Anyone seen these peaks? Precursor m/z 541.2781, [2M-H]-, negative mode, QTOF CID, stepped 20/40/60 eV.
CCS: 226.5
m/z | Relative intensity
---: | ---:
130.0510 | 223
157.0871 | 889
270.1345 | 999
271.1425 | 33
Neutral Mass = 271.1420
Fragments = 270.1345 C13H20NO5-; 157.0871 C8H13O3-; 130.0510 C5H8NO3-
Formula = C13H21NO5
Rdbe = 4
Name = 4-[3-(5-methyloxolan-2-yl)propanoyl]morpholine-3-carboxylic acid
Smiles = O1CCN(C(=O)CCC2CCC(C)O2)C(C(=O)O)C1
